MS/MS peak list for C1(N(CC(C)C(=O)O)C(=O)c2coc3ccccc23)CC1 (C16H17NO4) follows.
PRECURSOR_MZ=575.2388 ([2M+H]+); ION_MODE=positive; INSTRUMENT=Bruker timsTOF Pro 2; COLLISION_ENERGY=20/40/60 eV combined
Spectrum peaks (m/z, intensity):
(70.066,11) C4H8N+ | (126.092,18) C7H12NO+ | (145.029,83) C9H5O2+ | (270.112,15) C16H16NO3+ | (288.124,100) C16H18NO4+
